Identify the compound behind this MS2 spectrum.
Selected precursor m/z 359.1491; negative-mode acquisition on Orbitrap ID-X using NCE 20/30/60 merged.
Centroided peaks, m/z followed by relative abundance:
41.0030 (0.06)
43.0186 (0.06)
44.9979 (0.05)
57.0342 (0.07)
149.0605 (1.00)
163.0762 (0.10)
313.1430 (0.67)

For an [M+HCOO]- ion, the uncharged species has mass 359.1491 - 44.9982 = 314.1509 Da.
Tolerance 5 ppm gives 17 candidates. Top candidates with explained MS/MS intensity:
C20H23FS +1.4 ppm, 100%
C19H22O4 -2.9 ppm, 100%
C17H21F3O2 +4.9 ppm, 100%
Tied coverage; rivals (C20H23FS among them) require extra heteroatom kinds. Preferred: C19H22O4, -2.9 ppm, RDBE 9.
Going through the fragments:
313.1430 C19H21O4-, loss of formic acid from the adduct (CH2O2)
163.0762 C10H11O2-, loss of C10H12O4
149.0605 C9H9O2-, loss of C11H14O4
57.0342 C3H5O-, loss of C17H18O5
43.0186 C2H3O-, loss of C18H20O5
41.0030 C2HO-, loss of C18H22O5
Fragment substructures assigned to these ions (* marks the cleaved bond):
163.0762 *CC(=O)CCc1ccc(O)cc1
149.0605 *C(=O)CCc1ccc(O)cc1
These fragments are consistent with Platyphyllonol, C19H22O4 (O=C(CCc1ccc(O)cc1)CC(O)CCc1ccc(O)cc1).
Biosynthesis-based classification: Shikimates and Phenylpropanoids > Diarylheptanoids
Occurrence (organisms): Alnus japonica, Curcuma kwangsiensis and others
